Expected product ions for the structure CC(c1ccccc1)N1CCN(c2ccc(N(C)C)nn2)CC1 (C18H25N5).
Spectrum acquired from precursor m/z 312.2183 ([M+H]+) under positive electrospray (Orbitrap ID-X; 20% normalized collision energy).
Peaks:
|mz|height|Ion|
|-----|-----|-----|
|312.2183|100|C18H26N5+|
|208.1557|47|C10H18N5+|
|165.1135|33|C8H13N4+|
|105.0698|6|C8H9+|
|138.0899|4|C6H10N4+|
|207.1477|4|C10H17N5+|
